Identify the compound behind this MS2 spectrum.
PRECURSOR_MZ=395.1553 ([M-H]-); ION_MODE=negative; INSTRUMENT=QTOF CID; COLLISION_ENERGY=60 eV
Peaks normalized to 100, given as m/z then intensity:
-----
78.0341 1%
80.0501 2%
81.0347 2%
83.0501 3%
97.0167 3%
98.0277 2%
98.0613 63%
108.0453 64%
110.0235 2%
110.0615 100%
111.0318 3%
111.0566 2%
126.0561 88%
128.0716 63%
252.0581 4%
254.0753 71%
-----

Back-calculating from [M-H]-, 395.1553 + 1.0073 yields a neutral mass of 396.1626 Da.
Elemental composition C21H24N4O2S (+1.5 ppm, RDBE 12), picked from 118 formulas within 10 ppm.
Taking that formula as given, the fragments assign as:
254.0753 C14H12N3S-, loss of C7H11NO2
128.0716 C6H10NO2-, loss of C15H13N3S
126.0561 C6H8NO2-, loss of C15H15N3S
110.0615 C6H8NO-, loss of C15H15N3OS
108.0453 C6H6NO-, loss of C15H17N3OS
Substructures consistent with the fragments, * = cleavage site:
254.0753 *Nc1ncnc2scc(-c3ccc(C)c(C)c3)c12
128.0716 *C1(C(N)=O)CCOCC1
126.0561 *C1(C(N)=O)CCOCC1
110.0615 *NCC1(*)CCOCC1
The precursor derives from 4-({[5-(3,4-dimethylphenyl)thieno[2,3-d]pyrimidin-4-yl]amino}methyl)oxane-4-carboxamide (C21H24N4O2S), SMILES Cc1ccc(-c2csc3ncnc(NCC4(C(N)=O)CCOCC4)c23)cc1C.
